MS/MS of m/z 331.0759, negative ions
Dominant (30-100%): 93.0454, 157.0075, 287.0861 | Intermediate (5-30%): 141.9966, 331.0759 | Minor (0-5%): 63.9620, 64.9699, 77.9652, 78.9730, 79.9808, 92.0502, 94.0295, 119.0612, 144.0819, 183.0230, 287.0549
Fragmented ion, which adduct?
[M-H]-
What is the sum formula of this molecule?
C16H16N2O4S
Which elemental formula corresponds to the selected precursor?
C16H15N2O4S-
Which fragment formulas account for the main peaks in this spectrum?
287.0861 C15H15N2O2S-, 157.0075 C5H5N2O2S-, 141.9966 C5H4NO2S-, 79.9808 H2NO2S-, 63.9620 O2S-
Predicted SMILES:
c1(C(=O)O)ncccc1S(=O)(=O)NC1CCc2ccccc2C1
Instrument:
Orbitrap ID-X
Energy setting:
merged NCE 15/20/60
